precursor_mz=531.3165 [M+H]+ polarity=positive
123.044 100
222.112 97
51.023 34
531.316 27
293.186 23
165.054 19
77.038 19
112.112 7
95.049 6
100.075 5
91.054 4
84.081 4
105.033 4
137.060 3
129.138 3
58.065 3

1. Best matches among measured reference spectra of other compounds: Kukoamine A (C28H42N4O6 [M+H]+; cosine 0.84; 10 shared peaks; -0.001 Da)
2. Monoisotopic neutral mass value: 530.3104
3. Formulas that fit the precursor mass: C21H39FN10O5 (+0.6 ppm), C23H43ClN8O4 (-0.7 ppm), C28H42N4O6 (-2.3 ppm), C21H48ClN6O5P (-3.8 ppm), C24H49F2N2O4PS (-5.0 ppm); 90 CHNOPSFCl formulas within 5 ppm
4. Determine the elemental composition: C28H42N4O6
5. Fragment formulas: 222.112 C12H16NO3+; 123.044 C7H7O2+; 51.023 C4H3+
6. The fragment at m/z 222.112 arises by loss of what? C16H27N3O3
7. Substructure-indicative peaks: 91.054 = benzyl/tropylium; 77.038 = phenyl
8. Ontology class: Benzenoids / Phenols
9. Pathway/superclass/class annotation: Alkaloids > Ornithine alkaloids
10. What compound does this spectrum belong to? Kukoamine B
11. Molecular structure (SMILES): NCCCN(CCCCNCCCNC(=O)CCc1ccc(O)c(O)c1)C(=O)CCc1ccc(O)c(O)c1
12. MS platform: Orbitrap ID-X, MSn scans merged into one pseudo-MS2
13. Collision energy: merged NCE 20/40/45/60
